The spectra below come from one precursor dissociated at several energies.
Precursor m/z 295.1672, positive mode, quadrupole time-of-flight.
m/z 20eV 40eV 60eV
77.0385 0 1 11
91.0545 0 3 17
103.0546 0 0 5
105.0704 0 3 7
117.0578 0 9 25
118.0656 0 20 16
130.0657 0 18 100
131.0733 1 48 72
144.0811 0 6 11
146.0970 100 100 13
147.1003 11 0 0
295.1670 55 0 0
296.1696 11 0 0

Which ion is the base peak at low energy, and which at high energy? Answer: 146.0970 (C10H12N+) and 130.0657 (C9H8N+), respectively.
Selected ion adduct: [M+H]+
Can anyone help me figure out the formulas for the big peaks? 146.0970 C10H12N+, 144.0811 C10H10N+, 131.0733 C9H9N+, 130.0657 C9H8N+, 118.0656 C8H8N+, 117.0578 C8H7N+, 91.0545 C7H7+, 77.0385 C6H5+
Give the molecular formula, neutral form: C16H18N6
Chemical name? 1-methyl-N-{5-methyl-[1,2,4]triazolo[1,5-a]pyrimidin-7-yl}-1,2,3,4-tetrahydroquinolin-3-amine
Inferred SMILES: C1c2ccccc2N(C)CC1Nc1cc(C)nc2ncnn12
